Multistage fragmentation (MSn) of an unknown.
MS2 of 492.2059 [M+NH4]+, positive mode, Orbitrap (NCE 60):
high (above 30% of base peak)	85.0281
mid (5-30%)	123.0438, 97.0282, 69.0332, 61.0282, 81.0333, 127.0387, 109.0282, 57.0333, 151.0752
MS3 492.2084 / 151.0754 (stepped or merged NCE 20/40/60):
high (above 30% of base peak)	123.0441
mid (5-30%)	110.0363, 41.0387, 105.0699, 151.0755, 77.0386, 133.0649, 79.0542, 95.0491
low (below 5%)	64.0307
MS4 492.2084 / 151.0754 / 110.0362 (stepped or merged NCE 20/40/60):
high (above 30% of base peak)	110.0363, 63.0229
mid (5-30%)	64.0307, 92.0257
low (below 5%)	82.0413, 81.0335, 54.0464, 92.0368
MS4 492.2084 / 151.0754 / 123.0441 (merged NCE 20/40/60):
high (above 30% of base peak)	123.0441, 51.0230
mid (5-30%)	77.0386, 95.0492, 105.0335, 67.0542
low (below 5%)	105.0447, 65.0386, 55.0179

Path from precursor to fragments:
C21H34NO12+, minus C12H23NO10 gives C9H11O2+, minus C3H5 gives C6H6O2+
C21H34NO12+, minus C12H23NO10 gives C9H11O2+, minus C2H4 gives C7H7O2+
{"formula": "C21H30O12", "np_class": "Shikimates and Phenylpropanoids; Phenylpropanoids (C6-C3); Cinnamic acids and derivatives", "smiles": "C1(O)C(CO)OC(Oc2cc(CC=C)ccc2OC2OC(CO)C(O)C(O)C2O)C(O)C1O", "name": "3,4-Dihydroxyallylbenzene 3,4-di-O-glucoside", "reported_from": "Piper retrofractum, Alpinia officinarum"}
